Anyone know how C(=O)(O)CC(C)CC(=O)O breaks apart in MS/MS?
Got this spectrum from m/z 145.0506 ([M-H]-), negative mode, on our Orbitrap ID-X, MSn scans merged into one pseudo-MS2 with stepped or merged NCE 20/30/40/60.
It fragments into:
41.0029 (3, C2HO-), 83.0498 (6, C5H7O-), 101.0604 (100, C5H9O2-), 127.0396 (3, C6H7O3-), 145.0502 (27, C6H9O4-)
